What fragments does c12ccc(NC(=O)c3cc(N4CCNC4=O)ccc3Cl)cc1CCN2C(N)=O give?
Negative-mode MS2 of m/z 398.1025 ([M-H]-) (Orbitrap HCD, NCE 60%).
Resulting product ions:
dominant [30-100%]: 41.998 [CNO-]	159.057 [C9H7N2O-] | intermediate [5-30%]: 131.062 [C8H7N2-]	157.041 [C9H5N2O-]
